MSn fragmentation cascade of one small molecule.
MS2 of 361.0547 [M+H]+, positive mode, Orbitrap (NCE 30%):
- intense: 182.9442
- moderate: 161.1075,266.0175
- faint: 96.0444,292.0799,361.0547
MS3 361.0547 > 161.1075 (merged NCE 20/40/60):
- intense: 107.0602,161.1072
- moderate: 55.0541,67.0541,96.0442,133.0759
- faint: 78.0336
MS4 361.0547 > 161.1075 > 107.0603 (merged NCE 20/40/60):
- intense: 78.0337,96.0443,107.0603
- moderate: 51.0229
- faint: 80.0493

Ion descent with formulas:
C17H18BrN2O2+ -(C7H5BrO2)-> C10H13N2+ -(C4H6)-> C6H7N2+
formula	C17H17BrN2O2
smiles	O=C(c1ccccc1Br)N1CCC(COc2ccccn2)C1
